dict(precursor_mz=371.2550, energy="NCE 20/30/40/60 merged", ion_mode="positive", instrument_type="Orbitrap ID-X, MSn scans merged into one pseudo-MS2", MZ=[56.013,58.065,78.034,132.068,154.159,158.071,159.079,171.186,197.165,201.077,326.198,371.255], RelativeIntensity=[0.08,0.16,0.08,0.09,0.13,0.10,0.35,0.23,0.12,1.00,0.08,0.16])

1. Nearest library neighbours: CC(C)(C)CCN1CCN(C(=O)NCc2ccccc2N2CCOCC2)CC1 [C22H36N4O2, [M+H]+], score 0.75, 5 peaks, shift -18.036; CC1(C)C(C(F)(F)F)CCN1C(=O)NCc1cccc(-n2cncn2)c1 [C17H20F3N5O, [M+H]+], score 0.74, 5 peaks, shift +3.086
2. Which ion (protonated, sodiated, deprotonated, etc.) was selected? [M+H]+
3. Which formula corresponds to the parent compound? C20H30N6O
4. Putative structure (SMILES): C(NC(=O)NCC(C1CCCCC1)N(C)C)c1ccc(-n2ccnc2)nc1
